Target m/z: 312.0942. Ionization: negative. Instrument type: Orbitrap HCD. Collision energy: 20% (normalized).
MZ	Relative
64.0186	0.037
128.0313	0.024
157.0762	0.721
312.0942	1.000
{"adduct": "[M-H]-", "formula": "C17H13F2N3O", "fragments": "157.0762 C10H9N2-, 64.0186 C4H2N-", "groups": "amide, benzene ring, pyrazole, aryl fluoride", "smiles": "c1(F)cc(F)cc(NC(=O)c2cnn(-c3ccccc3)c2C)c1"}
